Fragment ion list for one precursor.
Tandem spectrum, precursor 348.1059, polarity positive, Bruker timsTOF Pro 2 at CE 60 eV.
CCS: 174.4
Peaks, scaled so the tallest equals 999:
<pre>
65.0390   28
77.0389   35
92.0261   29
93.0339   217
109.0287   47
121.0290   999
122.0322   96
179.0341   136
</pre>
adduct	[M+H]+
neutral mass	347.0981
precursor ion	C15H17F3NO5+
fragments	179.0341 C9H7O4+, 121.0290 C7H5O2+, 109.0287 C6H5O2+, 93.0339 C6H5O+, 77.0389 C6H5+
diagnostic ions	77.0389 = phenyl
formula	C15H16F3NO5
rdbe	7
groups	carboxylic acid; amide; benzene ring; morpholine; trifluoromethyl
smiles	O=C(O)COc1ccc(C(=O)N2CCOCC2CC(F)(F)F)cc1
